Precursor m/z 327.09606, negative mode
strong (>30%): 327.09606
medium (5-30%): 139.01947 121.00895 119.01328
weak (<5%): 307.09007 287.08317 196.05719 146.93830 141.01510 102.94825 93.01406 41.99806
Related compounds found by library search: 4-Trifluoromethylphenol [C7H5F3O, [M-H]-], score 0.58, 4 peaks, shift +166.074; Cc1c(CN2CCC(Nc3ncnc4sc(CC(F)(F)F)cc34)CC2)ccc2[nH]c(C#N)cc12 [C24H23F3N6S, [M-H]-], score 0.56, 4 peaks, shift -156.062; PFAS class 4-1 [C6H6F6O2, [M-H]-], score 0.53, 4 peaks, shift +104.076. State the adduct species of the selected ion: [M-H]-. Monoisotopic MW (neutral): 328.1035. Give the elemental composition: C15H15F3N2O3. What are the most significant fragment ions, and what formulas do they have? 287.08317 C15H12FN2O3-; 121.00895 C7H2FO-; 119.01328 C7H3O2-. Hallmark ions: 41.99806 = cyanate. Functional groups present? amide; lactam; phenol; benzene ring; piperazine; trifluoromethyl. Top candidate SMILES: O=C(c1cc(O)ccc1C(F)(F)F)N1CCN(C2CC2)C(=O)C1. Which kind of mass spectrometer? Orbitrap ID-X. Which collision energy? stepped or merged NCE 20/45/60.
